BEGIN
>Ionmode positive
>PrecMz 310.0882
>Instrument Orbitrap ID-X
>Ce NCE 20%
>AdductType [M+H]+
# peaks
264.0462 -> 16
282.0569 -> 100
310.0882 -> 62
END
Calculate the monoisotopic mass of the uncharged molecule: 309.0813. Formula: C15H13F2NO4. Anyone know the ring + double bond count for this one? 9. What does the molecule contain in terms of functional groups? ester, benzene ring, pyridine, aryl fluoride. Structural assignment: CCOC(=O)c1cn2c3c(c(F)c(F)cc3c1=O)OCC2C.
